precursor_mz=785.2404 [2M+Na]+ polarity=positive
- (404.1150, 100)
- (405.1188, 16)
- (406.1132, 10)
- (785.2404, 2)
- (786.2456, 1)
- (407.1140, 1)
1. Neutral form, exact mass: 381.1255
2. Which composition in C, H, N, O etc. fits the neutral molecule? C18H21ClFN3O3
3. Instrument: Bruker timsTOF Pro 2
4. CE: 20 eV
5. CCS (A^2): 260.9
